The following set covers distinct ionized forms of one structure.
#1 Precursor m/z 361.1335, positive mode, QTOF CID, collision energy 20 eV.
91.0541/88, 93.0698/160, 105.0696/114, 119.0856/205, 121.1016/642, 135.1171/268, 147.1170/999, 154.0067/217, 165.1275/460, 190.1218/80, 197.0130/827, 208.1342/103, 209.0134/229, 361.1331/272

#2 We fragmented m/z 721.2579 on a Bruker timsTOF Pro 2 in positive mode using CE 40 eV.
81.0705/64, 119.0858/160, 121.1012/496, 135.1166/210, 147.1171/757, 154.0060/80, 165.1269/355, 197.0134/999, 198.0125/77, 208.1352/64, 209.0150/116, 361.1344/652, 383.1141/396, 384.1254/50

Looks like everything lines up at 360.1262 from 361.1335 as [M+H]+, 360.1253 from 721.2579 as [2M+H]+ neutral.
{"formula": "C17H20N4O3S", "fragments": "from the [2M+H]+ precursor, 197.0134 C6H5N4O2S+, 165.1269 C11H17O+, 147.1171 C11H15+, 135.1166 C10H15+, 121.1012 C9H13+", "smiles": "O=C(c1nnc(-c2cscn2)o1)N1CC2(CCC2)C1C1CCOCC1"}
